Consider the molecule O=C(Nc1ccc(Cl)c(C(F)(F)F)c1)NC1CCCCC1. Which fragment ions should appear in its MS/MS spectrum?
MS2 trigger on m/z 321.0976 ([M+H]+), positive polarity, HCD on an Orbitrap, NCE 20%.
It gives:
[83.0853,5%] (C6H11+)
[196.0133,9%] (C7H6ClF3N+)
[239.0193,39%] (C8H7ClF3N2O+)
[321.0974,100%] (C14H17ClF3N2O+)
